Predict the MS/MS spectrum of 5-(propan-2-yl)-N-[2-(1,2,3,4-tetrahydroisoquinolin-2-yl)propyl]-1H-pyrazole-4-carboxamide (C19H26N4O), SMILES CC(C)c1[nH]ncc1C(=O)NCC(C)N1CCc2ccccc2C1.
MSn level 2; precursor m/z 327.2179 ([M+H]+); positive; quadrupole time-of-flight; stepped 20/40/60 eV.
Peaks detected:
137.071 999
194.129 769
327.218 409
119.061 55
109.040 52
122.048 40
174.128 39
109.076 36
81.045 29
121.040 28
